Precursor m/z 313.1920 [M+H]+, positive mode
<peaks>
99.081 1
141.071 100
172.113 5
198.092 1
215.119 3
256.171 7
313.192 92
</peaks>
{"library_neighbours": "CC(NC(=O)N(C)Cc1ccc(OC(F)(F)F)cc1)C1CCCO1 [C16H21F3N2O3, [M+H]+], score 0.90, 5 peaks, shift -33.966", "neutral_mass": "312.1838", "candidate_formulas": "C17H29O3P (-2.3 ppm), C9H25FN8OS (-2.8 ppm), C19H24N2O2 (+3.0 ppm); 26 CHNOPSFCl formulas within 10 ppm", "formula": "C19H24N2O2", "precursor_ion": "C19H25N2O2+", "smiles": "CC(NC(=O)N(C)Cc1ccc2ccccc2c1)C1CCCO1", "instrument": "Bruker timsTOF Pro 2", "collision_energy": "20 eV", "ccs": "171.8"}
